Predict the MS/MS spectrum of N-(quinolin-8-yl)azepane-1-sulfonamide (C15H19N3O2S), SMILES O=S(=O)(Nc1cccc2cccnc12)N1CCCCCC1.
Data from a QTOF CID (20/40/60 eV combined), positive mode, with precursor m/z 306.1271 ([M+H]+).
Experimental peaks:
30-100%: 100.113 [C6H14N+] 116.050 143.061 [C9H7N2+] | 5-30%: 89.039 207.023 [C9H7N2O2S+] | 0-5%: 142.053 [C9H6N2+] 306.127 [C15H20N3O2S+]
Ion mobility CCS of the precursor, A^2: 166.8
